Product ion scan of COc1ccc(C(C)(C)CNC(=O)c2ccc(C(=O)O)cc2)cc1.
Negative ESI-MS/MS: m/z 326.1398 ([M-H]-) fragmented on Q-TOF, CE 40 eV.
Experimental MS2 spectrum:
    m/z (Th)  Intensity %          Ion
     76.0317            3        C6H4-
    119.0367            3
    120.0455           11      C7H6NO-
    131.0865          100      C10H11-
    133.0519            6
    134.0606            5      C8H8NO-
    147.0810           34     C10H11O-
    149.0969            8     C10H13O-
    252.1400            8    C17H18NO-
Ion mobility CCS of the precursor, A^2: 191.9
